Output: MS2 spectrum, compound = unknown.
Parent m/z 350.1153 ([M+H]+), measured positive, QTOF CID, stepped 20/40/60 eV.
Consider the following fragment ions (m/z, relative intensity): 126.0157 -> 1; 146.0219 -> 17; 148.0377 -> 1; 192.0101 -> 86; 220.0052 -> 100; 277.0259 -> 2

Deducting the [M+H]+ adduct from the precursor gives 350.1153 - 1.0073 = 349.1080 Da.
Formula: C14H18F3N3O2S, +2.4 ppm, RDBE 6 (one of 89 candidates at 10 ppm).
Here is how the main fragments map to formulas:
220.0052 C8H5F3NOS+, loss of C6H14N2O
192.0101 C7H5F3NS+, loss of C7H14N2O2
146.0219 C6H3F3N+, loss of C8H16N2O2S
Q: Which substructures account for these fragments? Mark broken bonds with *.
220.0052 *C(=O)CSc1ccc(C(F)(F)F)cn1
192.0101 *CSc1ccc(C(F)(F)F)cn1
146.0219 *c1ccc(C(F)(F)F)cn1
Final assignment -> N-tert-butyl-2-(2-{[5-(trifluoromethyl)pyridin-2-yl]sulfanyl}acetamido)acetamide, C14H18F3N3O2S, CC(C)(C)NC(=O)CNC(=O)CSc1ccc(C(F)(F)F)cn1
